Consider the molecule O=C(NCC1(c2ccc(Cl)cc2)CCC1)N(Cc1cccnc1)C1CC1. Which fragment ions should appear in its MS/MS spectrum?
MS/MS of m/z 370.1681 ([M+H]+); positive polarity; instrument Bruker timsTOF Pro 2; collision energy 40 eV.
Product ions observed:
+++, over 30%: 149.1082 342.1383 [C19H21ClN3O+] 92.0499 [C6H6N+] 370.1697 [C21H25ClN3O+] 132.0816 [C9H10N+]
++, 5 to 30%: 175.0877 94.0656 [C6H8N+] 93.0574 [C6H7N+] 125.0160 [C7H6Cl+] 106.0654 117.0582 [C8H7N+] 121.0766 [C7H9N2+] 130.0657 [C9H8N+] 120.0812
+, up to 5%: 119.0610 [C7H7N2+] 147.0926 [C9H11N2+] 120.0688 [C7H8N2+] 108.0689 [C6H8N2+] 115.0547 [C9H7+]
CCS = 181.0
